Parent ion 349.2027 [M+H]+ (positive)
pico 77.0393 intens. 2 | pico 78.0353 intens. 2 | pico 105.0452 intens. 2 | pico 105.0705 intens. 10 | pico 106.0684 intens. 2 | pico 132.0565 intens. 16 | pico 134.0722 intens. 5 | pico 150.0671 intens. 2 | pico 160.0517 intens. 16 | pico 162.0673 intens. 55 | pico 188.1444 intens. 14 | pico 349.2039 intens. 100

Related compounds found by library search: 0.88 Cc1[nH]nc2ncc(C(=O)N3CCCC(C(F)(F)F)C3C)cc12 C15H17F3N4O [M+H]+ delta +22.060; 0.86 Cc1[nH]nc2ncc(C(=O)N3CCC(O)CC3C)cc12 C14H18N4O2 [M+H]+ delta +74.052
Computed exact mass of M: 348.1950
What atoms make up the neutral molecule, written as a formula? C21H24N4O
Fragment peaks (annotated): 162.0673 C8H8N3O+, 160.0517 C8H6N3O+, 132.0565 C7H6N3+
Top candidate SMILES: Cc1ccc(CC2CCCN(C(=O)c3cnc4n[nH]c(C)c4c3)C2)cc1
Give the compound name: 1-{3-methyl-2H-pyrazolo[3,4-b]pyridine-5-carbonyl}-3-[(4-methylphenyl)methyl]piperidine
Which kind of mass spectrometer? Bruker timsTOF Pro 2
CE: stepped 20/40/60 eV
Collision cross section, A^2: 182.8
